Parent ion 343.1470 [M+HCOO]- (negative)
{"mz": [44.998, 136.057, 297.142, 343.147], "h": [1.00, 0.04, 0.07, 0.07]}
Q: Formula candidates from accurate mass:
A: C15H20F2N2O2 (-1.6 ppm), C8H17F3N8O (+3.5 ppm), C17H24ClFO (-3.9 ppm), C10H23FN4O3S (+4.4 ppm); 14 CHNOPSFCl formulas within 5 ppm
Q: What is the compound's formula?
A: C15H20F2N2O2
Q: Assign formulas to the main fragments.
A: 297.142 C15H19F2N2O2-; 136.057 C8H7FN-
Q: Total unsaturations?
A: 6
Q: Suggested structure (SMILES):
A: CC1(C)OCCC1NC(=O)NCc1ccc(C(F)F)cc1
Q: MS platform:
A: Orbitrap ID-X
Q: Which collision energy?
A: NCE 15/20/60 merged
